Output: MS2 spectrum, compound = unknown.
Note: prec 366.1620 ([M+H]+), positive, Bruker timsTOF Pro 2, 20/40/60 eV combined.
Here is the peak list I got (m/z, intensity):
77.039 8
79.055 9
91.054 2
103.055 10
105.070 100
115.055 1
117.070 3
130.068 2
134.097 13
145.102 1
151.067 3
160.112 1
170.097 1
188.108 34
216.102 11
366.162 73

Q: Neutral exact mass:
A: 365.1540
Q: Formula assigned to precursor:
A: C21H21FN3O2+
Q: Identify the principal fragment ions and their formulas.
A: 105.070 C8H9+, 103.055 C8H7+, 79.055 C6H7+
Q: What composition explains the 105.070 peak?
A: C8H9+
Q: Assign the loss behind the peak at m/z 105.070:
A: C13H12FN3O2
Q: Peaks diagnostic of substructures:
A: 77.039 = phenyl
Q: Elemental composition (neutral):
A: C21H20FN3O2
Q: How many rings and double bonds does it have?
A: 13
Q: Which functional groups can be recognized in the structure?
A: lactam, benzene ring, aryl fluoride
Q: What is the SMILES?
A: Cc1ccc(-c2noc(C3CC(=O)N(CCc4ccccc4)C3)n2)cc1F
